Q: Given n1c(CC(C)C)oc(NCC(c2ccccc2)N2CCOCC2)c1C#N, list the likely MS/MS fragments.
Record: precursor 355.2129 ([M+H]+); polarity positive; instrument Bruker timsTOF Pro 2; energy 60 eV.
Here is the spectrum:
77.0391,"9" "C6H5+"
79.0292,"25" "C4H3N2+"
88.0759,"45" "C4H10NO+"
91.0547,"15" "C7H7+"
93.0085,"6" "C4HN2O+"
103.0547,"100" "C8H7+"
107.0244,"31" "C5H3N2O+"
115.0546,"44" "C9H7+"
116.0498,"5" "C8H6N+"
118.0659,"8" "C8H8N+"
128.0499,"23" "C9H6N+"
130.0657,"26" "C9H8N+"
140.0502,"13"
142.0653,"4" "C10H8N+"
149.0717,"15" "C8H9N2O+"
155.0609,"5"
157.0773,"8" "C10H9N2+"
158.0601,"6" "C10H8NO+"
224.0838,"7" "C13H10N3O+"
225.0899,"9"
CCS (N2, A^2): 191.0
